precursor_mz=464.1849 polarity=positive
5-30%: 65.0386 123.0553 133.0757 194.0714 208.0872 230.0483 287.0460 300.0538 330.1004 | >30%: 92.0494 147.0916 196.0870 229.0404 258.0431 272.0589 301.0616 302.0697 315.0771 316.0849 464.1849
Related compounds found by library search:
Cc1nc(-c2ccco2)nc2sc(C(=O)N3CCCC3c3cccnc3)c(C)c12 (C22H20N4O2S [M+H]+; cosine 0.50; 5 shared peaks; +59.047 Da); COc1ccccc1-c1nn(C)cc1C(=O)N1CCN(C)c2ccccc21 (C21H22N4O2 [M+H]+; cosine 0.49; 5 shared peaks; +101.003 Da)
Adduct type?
[M+H]+
Possible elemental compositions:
C25H26ClN5O2 (+0.3 ppm), C22H30Cl2F3N3 (+1.6 ppm), C15H35ClN5O5PS (-1.9 ppm), C18H28F2N5O5P (-4.3 ppm); 104 CHNOPSFCl formulas within 5 ppm
Molecular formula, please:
C25H26ClN5O2
State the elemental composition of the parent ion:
C25H27ClN5O2+
Which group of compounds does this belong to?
Imidazoles
What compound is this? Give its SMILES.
COc1cc(OC)c(-c2cn3ccc(N4CCC(NCc5ccncc5)C4)cc3n2)cc1Cl
Which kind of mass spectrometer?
Orbitrap ID-X, MSn scans merged into one pseudo-MS2
Energy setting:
merged NCE 20/40/60
